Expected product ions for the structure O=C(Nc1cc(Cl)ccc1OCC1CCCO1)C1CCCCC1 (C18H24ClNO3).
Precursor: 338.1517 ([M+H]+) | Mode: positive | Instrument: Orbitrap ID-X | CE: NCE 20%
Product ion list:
55.0538:4[C4H7+] 83.0850:100[C6H11+] 85.0642:8[C5H9O+] 111.0799:26[C7H11O+] 228.0786:86[C11H15ClNO2+] 254.0943:3[C13H17ClNO2+] 338.1518:12[C18H25ClNO3+]
